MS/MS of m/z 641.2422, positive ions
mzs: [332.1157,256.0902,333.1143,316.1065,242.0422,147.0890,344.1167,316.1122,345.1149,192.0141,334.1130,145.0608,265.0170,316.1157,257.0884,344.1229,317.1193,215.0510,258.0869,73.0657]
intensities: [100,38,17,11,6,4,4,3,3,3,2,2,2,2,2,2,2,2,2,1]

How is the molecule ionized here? [2M+Na]+
Formula: C13H19N5O2S
Key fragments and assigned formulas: 147.0890 C7H12N2Na+
Key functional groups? sulfonamide; imidazole; pyrimidine
Which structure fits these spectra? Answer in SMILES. Cc1cc(C)nc(NS(=O)(=O)c2cn(CC(C)C)cn2)n1
Instrument: Bruker timsTOF Pro 2
Energy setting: 60 eV
CCS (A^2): 252.1
